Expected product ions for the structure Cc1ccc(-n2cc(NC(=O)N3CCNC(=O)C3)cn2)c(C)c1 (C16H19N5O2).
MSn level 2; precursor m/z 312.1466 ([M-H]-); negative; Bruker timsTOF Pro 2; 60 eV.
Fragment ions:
ProductMz  height  ion
70.0306  41  C3H4NO-
72.0463  3  C3H6NO-
81.0470  3  C4H5N2-
83.0237  3  C3H3N2O-
97.0408  74  C4H5N2O-
99.0566  82  C4H7N2O-
108.0206  4  C4H2N3O-
130.0659  44
142.0668  5  C10H8N-
154.0514  3
155.0605  100  C10H7N2-
157.0763  16  C10H9N2-
168.0659  9  C6H8N4O2-
185.0725  17  C11H9N2O-
212.0839  6  C12H10N3O-
